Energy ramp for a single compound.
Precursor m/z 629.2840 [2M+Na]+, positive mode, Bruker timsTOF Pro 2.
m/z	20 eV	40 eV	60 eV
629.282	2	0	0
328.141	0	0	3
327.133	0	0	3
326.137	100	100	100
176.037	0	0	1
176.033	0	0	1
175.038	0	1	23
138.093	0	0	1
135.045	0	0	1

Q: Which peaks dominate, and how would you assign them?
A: 326.137 C17H21NNaO4+, 175.038 C8H8NaO3+
Q: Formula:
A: C17H21NO4
Q: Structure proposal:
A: COc1ccccc1C(=O)N1C(C(=O)O)CC2CCCCC21
Q: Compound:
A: 1-(2-methoxybenzoyl)-octahydro-1H-indole-2-carboxylic acid
